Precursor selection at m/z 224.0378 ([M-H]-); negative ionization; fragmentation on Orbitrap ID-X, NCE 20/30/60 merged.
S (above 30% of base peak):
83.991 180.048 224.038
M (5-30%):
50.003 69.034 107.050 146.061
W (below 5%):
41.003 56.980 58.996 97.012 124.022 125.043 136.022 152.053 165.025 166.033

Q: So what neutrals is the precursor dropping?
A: CO2 (carbon dioxide) to 180.048
Q: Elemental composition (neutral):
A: C10H11NO3S
Q: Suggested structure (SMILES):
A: O=C(O)CN1C(=O)CCCc2sccc21
